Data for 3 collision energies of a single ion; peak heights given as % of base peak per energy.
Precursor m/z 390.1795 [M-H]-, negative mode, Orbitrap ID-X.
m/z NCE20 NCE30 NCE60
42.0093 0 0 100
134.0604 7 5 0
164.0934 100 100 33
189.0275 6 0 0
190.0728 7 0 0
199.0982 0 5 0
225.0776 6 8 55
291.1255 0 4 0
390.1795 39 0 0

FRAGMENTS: 225.0776 C12H9N4O-, 164.0934 C7H10N5-
FORMULA: C19H21N9O
SMILES: CC1=C(C(=O)Nc2cccc(-c3n[nH]c(C4CC4)n3)c2)C(C)n2nnnc2N1C
